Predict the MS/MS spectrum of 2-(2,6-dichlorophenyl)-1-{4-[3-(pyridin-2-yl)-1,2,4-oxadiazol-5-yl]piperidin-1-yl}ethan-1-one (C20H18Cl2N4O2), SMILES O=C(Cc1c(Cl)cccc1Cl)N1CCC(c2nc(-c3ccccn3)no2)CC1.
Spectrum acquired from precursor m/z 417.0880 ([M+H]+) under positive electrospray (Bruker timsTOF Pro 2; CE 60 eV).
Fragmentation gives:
intense, > 30 %:
158.9774
moderate, 5–30 %:
120.0566; 84.0814
faint, ≤ 5 %:
123.0005; 112.0762; 94.0654; 82.0656; 78.0342
